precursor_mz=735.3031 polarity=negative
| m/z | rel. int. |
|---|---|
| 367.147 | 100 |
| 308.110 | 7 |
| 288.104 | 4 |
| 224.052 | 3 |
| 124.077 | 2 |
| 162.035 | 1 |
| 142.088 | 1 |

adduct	[2M-H]-
neutral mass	368.1548
formula	C18H22F2N2O4
fragments	367.147 C18H21F2N2O4-; 288.104 C16H15FNO3-
smiles	CC(=O)NC(CC(=O)NC1CCC(C(=O)O)CC1)c1ccc(F)cc1F
name	4-[3-(2,4-difluorophenyl)-3-acetamidopropanamido]cyclohexane-1-carboxylic acid
instrument	Bruker timsTOF Pro 2
collision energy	20/40/60 eV combined
ccs	272.7
